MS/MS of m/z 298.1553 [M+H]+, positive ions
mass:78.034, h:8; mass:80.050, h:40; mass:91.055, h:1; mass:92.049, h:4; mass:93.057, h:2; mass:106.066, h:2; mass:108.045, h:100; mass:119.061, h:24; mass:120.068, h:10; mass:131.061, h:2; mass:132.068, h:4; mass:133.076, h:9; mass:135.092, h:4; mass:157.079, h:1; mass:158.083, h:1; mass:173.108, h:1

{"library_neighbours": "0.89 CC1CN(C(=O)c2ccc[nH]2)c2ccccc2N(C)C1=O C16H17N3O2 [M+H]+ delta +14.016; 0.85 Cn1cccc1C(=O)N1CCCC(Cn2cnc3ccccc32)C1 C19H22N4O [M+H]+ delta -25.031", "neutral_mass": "297.1477", "formula": "C17H19N3O2", "fragments": "133.076 C8H9N2+, 120.068 C7H8N2+, 119.061 C7H7N2+, 108.045 C6H6NO+, 80.050 C5H6N+", "smiles": "Cc1cc[nH]c1C(=O)N1CC(C)C(=O)N(C)c2ccccc21", "instrument": "Bruker timsTOF Pro 2", "collision_energy": "60 eV", "ccs": "165.3"}
